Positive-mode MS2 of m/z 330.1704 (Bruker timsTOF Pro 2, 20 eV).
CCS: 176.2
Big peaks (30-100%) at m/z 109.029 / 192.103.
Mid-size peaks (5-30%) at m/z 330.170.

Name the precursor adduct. [M+H]+
Determine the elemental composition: C19H23NO4
RDBE: 9
Functional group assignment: amide, benzene ring, piperidine, furan
Compound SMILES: CCOc1ccccc1OC1CCN(C(=O)c2ccoc2C)CC1
